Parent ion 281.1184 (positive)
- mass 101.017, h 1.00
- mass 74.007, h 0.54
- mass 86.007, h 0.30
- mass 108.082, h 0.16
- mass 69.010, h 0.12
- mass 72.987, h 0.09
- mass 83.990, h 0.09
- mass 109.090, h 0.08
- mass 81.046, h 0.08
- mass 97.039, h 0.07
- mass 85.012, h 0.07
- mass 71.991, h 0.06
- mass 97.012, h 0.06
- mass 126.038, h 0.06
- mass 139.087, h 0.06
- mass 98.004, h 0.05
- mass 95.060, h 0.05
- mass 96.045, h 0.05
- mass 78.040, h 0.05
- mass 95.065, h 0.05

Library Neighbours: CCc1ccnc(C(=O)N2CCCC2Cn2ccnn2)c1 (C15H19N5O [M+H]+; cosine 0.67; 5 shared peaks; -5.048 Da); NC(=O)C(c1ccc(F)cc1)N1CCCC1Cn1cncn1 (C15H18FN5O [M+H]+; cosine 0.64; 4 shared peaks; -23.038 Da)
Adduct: [M+H]+
Formula: C11H16N6OS
Precursor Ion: C11H17N6OS+
Smiles: C=CCn1nnnc1SC(C)c1nc(C(C)C)no1
Name: 1-(prop-2-en-1-yl)-5-({1-[3-(propan-2-yl)-1,2,4-oxadiazol-5-yl]ethyl}sulfanyl)-1H-1,2,3,4-tetrazole
Instrument: Bruker timsTOF Pro 2
Collision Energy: 60 eV
Ccs: 160.9
